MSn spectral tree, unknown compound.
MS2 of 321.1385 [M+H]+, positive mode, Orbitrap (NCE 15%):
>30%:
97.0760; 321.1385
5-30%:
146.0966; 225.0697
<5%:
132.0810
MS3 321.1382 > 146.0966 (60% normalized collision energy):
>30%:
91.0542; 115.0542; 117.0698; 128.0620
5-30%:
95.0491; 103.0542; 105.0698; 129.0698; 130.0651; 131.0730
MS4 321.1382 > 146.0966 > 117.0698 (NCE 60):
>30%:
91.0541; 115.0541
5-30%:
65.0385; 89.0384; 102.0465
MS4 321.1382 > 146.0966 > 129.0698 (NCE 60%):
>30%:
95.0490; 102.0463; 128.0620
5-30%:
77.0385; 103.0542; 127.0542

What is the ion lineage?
C15H21N4O2S+ -(C5H9N3O2S)-> C10H12N+ -(CH3N)-> C9H9+
C15H21N4O2S+ -(C5H9N3O2S)-> C10H12N+ -(H3N)-> C10H9+
FORMULA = C15H20N4O2S
SMILES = c1cccc2c1CC(CNS(=O)(=O)c1cn(C)nc1C)NC2
